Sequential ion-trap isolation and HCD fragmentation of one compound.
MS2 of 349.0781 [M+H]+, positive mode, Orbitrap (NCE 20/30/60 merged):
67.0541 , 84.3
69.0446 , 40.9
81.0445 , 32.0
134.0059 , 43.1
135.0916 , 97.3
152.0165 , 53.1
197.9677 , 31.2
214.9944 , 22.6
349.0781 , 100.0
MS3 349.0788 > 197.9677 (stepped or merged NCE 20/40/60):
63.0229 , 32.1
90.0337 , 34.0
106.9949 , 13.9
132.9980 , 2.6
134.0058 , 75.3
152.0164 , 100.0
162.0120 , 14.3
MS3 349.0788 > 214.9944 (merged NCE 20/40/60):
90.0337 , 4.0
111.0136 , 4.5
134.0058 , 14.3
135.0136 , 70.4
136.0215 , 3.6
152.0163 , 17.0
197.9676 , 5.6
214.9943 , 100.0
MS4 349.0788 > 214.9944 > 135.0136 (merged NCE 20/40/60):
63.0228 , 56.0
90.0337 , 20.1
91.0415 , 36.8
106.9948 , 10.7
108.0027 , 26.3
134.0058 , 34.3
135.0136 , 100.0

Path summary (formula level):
C15H17N4O2S2+ -(C8H13N3)-> C7H4NO2S2+
C15H17N4O2S2+ -(C8H10N2)-> C7H7N2O2S2+ -(H2NO2S)-> C7H5NS+
Question: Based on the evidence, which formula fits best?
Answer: C15H16N4O2S2
Question: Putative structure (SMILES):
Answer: O=S(=O)(NC1CC(Cn2cccn2)C1)c1cnc2ccsc2c1
